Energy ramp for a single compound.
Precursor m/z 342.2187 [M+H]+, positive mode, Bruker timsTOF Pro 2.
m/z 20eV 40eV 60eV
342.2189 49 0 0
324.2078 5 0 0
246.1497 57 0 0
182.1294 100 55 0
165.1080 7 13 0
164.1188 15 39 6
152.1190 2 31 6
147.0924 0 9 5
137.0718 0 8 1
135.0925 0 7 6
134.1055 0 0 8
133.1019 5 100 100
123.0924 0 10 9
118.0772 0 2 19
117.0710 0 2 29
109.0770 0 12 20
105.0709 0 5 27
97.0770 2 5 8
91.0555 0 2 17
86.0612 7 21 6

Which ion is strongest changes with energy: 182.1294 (C9H16N3O+) at the low end, 133.1019 (C10H13+) at the high end.
Fragments: 246.1497 C15H20NO2+, 182.1294 C9H16N3O+, 164.1188 C9H14N3+, 152.1190 C8H14N3+, 133.1019 C10H13+, 118.0772 C9H10+, 117.0710 C9H9+, 109.0770 C6H9N2+
Formula: C20H27N3O2
Smiles: C(C(=O)NC1CCOC1c1cn(C)nc1C)c1cccc(C(C)C)c1
Name: rac-N-[(2R,3S)-2-(1,3-dimethyl-1H-pyrazol-4-yl)oxolan-3-yl]-2-[3-(propan-2-yl)phenyl]acetamide
